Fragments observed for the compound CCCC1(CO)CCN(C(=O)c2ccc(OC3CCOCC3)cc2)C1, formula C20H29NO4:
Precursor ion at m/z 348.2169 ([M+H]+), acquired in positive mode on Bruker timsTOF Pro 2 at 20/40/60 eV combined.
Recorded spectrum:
tall [> 30 %] | 348.218 [C20H30NO4+] 121.030 [C7H5O2+]
medium [5–30 %] | 205.087 [C12H13O3+] 144.139 [C8H18NO+] 93.034 [C6H5O+]
short [≤ 5 %] | 264.161 [C15H22NO3+] 126.129 [C8H16N+]
